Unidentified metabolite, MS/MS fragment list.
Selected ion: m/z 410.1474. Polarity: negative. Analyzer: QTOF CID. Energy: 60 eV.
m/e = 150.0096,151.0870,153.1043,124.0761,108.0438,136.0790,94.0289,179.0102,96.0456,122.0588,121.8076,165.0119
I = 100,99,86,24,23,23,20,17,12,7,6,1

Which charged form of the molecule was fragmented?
[M+HCOO]-
What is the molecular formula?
C18H24ClN3O3
Connectivity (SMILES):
COC(CNC(=O)N1CCCC2C(=O)N(C)CC21)c1ccc(Cl)cc1
